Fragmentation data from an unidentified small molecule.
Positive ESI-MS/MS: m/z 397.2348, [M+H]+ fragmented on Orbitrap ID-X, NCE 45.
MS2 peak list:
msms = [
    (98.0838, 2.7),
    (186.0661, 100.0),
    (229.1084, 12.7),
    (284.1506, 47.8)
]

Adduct [M+H]+ -> M = 397.2348 - 1.0073 = 396.2275 Da
Of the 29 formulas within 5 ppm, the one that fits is C21H28N6O2 (+0.4 ppm, RDBE 11).
Fragment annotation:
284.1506 C15H18N5O+, loss of C6H11NO
229.1084 C12H13N4O+, loss of C9H16N2O
186.0661 C10H8N3O+, loss of C11H21N3O
Suggested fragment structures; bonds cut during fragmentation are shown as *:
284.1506 *CN1CCN(C(=O)c2ccc3c(NC)ncnc3c2)CC1
186.0661 *C(=O)c1ccc2c(NC)ncnc2c1
Answer: C21H28N6O2, CNc1ncnc2cc(C(=O)N3CCN(CC(=O)N4CCCCC4)CC3)ccc12
